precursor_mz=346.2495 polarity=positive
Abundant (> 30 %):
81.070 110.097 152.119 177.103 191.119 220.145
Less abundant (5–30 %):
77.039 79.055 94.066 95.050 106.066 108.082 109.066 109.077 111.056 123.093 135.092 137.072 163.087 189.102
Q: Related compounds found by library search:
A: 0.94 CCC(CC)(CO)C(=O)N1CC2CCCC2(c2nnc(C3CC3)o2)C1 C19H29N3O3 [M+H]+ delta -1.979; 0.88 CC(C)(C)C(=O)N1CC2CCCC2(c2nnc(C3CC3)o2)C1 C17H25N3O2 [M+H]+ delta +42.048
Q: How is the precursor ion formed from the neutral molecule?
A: [M+H]+
Q: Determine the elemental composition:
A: C20H31N3O2
Q: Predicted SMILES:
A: CCCC(CCC)C(=O)N1CC2CCCC2(c2nnc(C3CC3)o2)C1
Q: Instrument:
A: Bruker timsTOF Pro 2
Q: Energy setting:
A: 60 eV
Q: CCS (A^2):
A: 186.3
